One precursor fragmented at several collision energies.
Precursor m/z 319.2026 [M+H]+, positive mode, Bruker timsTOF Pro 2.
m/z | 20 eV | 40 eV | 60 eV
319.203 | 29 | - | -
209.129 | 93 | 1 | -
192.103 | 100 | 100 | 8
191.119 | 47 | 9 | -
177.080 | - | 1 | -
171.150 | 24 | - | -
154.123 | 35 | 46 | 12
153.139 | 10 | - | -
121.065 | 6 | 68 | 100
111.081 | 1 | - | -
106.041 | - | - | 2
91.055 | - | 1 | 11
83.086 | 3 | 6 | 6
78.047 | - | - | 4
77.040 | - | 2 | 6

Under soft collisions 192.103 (C11H14NO2+) leads; under hard collisions 121.065 (C8H9O+) leads.
Main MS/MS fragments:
209.129 C11H17N2O2+, 192.103 C11H14NO2+, 191.119 C11H15N2O+, 171.150 C9H19N2O+, 154.123 C9H16NO+, 153.139 C9H17N2+, 121.065 C8H9O+, 91.055 C7H7+
Which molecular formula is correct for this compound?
C18H26N2O3
Can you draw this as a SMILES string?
COc1ccc(CC(=O)NCCNC(=O)CC2CCCC2)cc1
